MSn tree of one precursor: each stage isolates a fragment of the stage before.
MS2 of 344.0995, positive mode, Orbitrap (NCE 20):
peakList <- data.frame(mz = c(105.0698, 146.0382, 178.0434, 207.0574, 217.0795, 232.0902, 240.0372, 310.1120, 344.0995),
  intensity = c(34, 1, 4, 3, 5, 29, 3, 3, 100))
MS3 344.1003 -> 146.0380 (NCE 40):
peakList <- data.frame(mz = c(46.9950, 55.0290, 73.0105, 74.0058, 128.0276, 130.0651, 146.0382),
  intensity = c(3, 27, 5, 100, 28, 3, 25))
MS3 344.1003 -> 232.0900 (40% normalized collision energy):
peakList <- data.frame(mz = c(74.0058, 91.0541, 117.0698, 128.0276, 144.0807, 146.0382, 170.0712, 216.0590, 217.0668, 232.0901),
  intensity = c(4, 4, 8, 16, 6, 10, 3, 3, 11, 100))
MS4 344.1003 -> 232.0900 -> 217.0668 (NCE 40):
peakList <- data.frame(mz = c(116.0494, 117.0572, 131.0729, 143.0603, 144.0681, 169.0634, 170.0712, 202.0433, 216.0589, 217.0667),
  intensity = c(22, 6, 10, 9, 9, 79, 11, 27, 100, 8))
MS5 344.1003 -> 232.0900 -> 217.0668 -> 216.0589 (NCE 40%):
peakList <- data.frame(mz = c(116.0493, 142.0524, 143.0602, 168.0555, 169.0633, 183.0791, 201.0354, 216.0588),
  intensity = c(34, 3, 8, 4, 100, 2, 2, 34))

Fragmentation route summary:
C16H18N5S2+ -(C4H4N2S)-> C12H14N3S+ -(CH3)-> C11H11N3S+ -(H)-> C11H10N3S+
adduct: [M+H]+
formula: C16H17N5S2
smiles: c1ccccc1CCn1c(CSc2ncccn2)nnc1SC
